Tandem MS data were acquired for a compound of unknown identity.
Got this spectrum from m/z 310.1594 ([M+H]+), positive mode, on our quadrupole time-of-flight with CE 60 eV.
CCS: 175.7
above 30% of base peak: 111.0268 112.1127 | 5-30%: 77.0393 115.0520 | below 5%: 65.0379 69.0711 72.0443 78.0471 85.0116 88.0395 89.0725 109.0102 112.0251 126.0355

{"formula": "C15H23N3O2S", "smiles": "c1(CCNC(=O)NC(=O)CN(C)C2CCCC2)cccs1", "name": "1-{2-[cyclopentyl(methyl)amino]acetyl}-3-[2-(thiophen-2-yl)ethyl]urea"}
